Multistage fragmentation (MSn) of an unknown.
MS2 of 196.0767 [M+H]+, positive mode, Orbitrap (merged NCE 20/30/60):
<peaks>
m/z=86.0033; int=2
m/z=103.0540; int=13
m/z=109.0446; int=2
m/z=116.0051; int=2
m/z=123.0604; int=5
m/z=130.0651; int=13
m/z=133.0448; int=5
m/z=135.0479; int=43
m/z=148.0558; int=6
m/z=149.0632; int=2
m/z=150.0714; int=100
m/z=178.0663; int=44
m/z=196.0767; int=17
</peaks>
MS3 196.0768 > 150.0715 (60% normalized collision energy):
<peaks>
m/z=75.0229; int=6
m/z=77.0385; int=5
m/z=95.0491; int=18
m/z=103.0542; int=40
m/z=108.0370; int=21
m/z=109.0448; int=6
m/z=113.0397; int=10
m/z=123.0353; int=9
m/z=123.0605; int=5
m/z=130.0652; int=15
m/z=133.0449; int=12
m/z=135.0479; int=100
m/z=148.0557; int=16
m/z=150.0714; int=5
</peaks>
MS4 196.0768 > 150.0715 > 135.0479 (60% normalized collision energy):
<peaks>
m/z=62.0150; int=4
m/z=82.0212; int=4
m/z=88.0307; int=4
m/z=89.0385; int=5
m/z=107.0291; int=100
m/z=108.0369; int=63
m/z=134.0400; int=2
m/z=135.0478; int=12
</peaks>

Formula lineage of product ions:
C10H11FNO2+ -(CH2O2)-> C9H9FN+ -(CH3)-> C8H6FN+
What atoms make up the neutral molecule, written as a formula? C10H10FNO2. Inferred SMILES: O=C(O)C1CNc2ccc(F)cc2C1. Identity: 6-fluoro-1,2,3,4-tetrahydroquinoline-3-carboxylic acid.
